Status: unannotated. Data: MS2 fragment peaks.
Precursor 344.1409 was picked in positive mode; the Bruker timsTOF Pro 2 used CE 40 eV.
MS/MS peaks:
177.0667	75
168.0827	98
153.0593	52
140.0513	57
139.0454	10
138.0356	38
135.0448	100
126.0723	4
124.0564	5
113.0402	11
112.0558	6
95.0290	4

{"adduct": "[M+H]+", "neutral_mass": "343.1332", "formula": "C18H18FN3O3", "groups": "methoxy; aniline nitrogen; benzene ring; aryl fluoride", "name": "2-ethoxy-4-fluoro-N-{[5-(2-methoxyphenyl)-1,3,4-oxadiazol-2-yl]methyl}aniline", "smiles": "c1cccc(OC)c1-c1nnc(CNc2ccc(F)cc2OCC)o1"}
